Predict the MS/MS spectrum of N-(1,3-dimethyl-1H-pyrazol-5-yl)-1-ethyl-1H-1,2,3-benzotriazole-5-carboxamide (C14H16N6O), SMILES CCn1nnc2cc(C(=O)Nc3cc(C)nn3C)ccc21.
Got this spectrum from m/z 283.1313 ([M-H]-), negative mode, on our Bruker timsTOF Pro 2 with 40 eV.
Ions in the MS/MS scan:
S [> 30 %]: 89.0269 90.0350 108.0566 122.0361 225.0781 | M [5–30 %]: 117.0219 118.0660 121.0284 182.0708 184.0528 239.0934 255.1228 | W [≤ 5 %]: 81.0449 95.0475 115.0295 116.0530 118.0710 141.0454 255.1340
